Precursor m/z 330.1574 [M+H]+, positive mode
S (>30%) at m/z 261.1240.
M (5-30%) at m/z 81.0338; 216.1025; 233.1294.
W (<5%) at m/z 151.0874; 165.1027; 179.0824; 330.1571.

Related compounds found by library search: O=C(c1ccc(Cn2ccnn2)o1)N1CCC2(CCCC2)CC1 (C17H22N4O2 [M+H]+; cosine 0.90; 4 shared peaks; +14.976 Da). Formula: C16H19N5O3. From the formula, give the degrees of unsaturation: 10. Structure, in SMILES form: C12CCCN(C(=O)c3ccc(Cn4ccnn4)o3)C1CN(C)C2=O. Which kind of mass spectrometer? Bruker timsTOF Pro 2. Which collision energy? 20 eV. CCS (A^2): 170.4.
